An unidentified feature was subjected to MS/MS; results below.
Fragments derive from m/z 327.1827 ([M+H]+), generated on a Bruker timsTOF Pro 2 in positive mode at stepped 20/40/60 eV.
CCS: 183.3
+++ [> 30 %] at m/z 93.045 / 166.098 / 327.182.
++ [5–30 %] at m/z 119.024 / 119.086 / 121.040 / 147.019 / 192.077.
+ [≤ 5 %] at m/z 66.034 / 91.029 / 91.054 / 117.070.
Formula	C18H22N4O2
Smiles	CCc1ccccc1CNC(=O)Nc1ccnc(C(=O)N(C)C)c1
